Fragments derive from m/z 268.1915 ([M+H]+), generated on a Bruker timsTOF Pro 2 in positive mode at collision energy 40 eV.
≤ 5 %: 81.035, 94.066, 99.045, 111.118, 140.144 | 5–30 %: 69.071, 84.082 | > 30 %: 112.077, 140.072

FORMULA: C15H25NO3
GROUPS: carboxylic acid, amide
SMILES: CC(C1CCCCC1)N(C)C(=O)C1CC(C(=O)O)C1
